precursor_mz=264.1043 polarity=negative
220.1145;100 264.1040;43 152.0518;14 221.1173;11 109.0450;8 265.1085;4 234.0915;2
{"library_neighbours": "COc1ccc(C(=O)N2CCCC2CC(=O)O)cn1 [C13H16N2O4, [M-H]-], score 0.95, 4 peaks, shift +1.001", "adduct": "[M-H]-", "formula": "C14H16FNO3", "smiles": "Cc1ccc(C(=O)N2CCC(C)(C(=O)O)C2)cc1F", "instrument": "Bruker timsTOF Pro 2", "collision_energy": "20 eV", "ccs": "166.5"}
